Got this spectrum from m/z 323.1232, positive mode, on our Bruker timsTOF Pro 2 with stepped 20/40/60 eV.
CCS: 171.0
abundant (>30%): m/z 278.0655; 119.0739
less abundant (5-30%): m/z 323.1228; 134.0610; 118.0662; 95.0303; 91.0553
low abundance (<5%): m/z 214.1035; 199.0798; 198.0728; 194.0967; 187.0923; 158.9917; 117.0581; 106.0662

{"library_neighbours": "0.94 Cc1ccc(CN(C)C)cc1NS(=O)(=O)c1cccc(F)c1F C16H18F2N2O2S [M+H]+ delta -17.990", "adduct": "[M+H]+", "formula": "C16H19FN2O2S", "fragments": "278.0655 C14H13FNO2S+; 158.9917 C6H4FO2S+; 95.0303 C6H4F+", "smiles": "Cc1ccc(CN(C)C)cc1NS(=O)(=O)c1ccccc1F", "name": "N-{5-[(dimethylamino)methyl]-2-methylphenyl}-2-fluorobenzene-1-sulfonamide"}
